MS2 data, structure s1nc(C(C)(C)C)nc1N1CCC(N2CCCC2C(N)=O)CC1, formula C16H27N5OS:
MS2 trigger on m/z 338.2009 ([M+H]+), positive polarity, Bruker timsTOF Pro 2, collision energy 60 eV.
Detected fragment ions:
m/z | rel. int. [%]
170.0753 | 100
110.0971 | 91
114.0377 | 54
87.0012 | 38
109.0766 | 33
116.0535 | 28
70.0651 | 26
141.0485 | 23
108.0688 | 23
82.0651 | 13
224.1221 | 13
84.0813 | 12
Collision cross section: 175.1
